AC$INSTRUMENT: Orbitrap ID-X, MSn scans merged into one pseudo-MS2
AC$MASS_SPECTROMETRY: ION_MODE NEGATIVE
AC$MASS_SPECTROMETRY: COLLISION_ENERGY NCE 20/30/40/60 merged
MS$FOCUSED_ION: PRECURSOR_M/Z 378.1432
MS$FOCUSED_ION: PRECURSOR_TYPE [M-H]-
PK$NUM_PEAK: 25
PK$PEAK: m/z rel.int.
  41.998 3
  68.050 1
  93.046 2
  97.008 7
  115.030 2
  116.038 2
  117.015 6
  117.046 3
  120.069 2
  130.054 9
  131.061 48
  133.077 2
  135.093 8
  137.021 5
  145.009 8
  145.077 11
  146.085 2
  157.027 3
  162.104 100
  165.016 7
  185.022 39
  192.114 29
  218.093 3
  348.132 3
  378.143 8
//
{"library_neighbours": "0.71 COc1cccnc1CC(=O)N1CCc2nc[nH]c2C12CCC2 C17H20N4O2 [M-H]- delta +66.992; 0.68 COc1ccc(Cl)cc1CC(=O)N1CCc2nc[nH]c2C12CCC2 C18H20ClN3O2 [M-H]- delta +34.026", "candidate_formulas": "C19H20F3N3O2 (-0.8 ppm), C14H21ClF3N7 (+1.5 ppm), C20H24F2NO2P (-2.1 ppm), C10H23F2N5O8 (-2.6 ppm), C16H22ClN7O2 (-4.9 ppm); 48 CHNOPSFCl formulas within 5 ppm", "formula": "C19H20F3N3O2", "groups": "amide; benzene ring; imidazole; trifluoromethyl", "smiles": "O=C(Cc1ccc(C(F)(F)F)cc1)N1CCc2[nH]cnc2C12CCOCC2"}
